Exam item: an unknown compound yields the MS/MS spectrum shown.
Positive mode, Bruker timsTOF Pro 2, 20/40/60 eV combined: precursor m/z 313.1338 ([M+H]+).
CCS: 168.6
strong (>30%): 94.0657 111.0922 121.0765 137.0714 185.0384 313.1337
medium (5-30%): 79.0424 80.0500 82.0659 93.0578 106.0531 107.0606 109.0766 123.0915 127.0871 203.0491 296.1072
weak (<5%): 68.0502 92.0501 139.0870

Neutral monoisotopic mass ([M+H]+): 313.1338 - 1.0073 = 312.1265 Da
Searched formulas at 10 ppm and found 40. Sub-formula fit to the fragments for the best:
C21H16N2O +0.8 ppm, 100%
C13H17F5N2O +1.3 ppm, 100%
C11H14F2N8O +2.1 ppm, 100%
C13H20N4O3S +2.9 ppm, 100%
The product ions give C13H20N4O3S and C21H16N2O the same support; formula: C13H20N4O3S (+2.9 ppm, RDBE 6).
Product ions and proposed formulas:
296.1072 C13H18N3O3S+, loss of ammonia (H3N)
185.0384 C7H9N2O2S+, loss of C6H12N2O
123.0915 C7H11N2+, loss of C6H10N2O3S
121.0765 C7H9N2+, loss of C6H12N2O3S
111.0922 C6H11N2+, loss of C7H10N2O3S
109.0766 C6H9N2+, loss of C7H12N2O3S
94.0657 C6H8N+, loss of C7H13N3O3S
82.0659 C5H8N+, loss of C8H13N3O3S
79.0424 C5H5N+, loss of C8H16N3O3S
Final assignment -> 2-(1-{[6-(dimethylamino)pyridin-3-yl]sulfonyl}pyrrolidin-3-yl)acetamide, C13H20N4O3S, CN(C)c1ccc(S(=O)(=O)N2CCC(CC(N)=O)C2)cn1
